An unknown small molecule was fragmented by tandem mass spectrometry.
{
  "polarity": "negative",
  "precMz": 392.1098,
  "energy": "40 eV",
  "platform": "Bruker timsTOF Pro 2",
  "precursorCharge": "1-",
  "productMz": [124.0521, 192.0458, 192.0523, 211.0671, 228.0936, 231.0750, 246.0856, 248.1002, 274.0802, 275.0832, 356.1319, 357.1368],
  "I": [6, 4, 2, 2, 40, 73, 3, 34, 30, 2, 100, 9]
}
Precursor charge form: [M+Cl]-. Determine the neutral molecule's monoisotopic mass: 357.1401. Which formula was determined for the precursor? C18H17ClF2N5O-. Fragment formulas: 356.1319 C18H16F2N5O-; 248.1002 C13H12F2N3-; 228.0936 C13H11FN3-; 124.0521 C5H6N3O-. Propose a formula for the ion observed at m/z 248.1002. C13H12F2N3-. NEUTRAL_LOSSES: ClH (hydrogen chloride) to 356.1319. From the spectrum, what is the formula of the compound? C18H17F2N5O. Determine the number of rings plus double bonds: 12. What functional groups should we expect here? amide; benzene ring; imidazole; pyrazole; aryl fluoride. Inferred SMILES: O=C(Cn1cccn1)NC1CCc2nc(-c3ccc(F)cc3F)cn2C1.
